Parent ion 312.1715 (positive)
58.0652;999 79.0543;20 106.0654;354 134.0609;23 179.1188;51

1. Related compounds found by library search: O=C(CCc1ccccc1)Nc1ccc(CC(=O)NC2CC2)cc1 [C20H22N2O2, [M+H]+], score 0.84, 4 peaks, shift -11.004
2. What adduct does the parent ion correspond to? [M]+
3. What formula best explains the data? C18H22N3O2+
4. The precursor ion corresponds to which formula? C18H22N3O2+
5. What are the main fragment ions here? 179.1188 C10H15N2O+; 106.0654 C7H8N+; 58.0652 C3H8N+
6. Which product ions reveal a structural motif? 58.0652 = dimethyliminium
7. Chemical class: Amino acids, peptides, and analogues
8. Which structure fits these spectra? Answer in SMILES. C[N+](C)(CC(=O)Nc1ccccc1)CC(=O)Nc1ccccc1
9. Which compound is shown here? Carcainium
10. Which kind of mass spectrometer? Orbitrap ID-X
11. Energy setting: NCE 45%
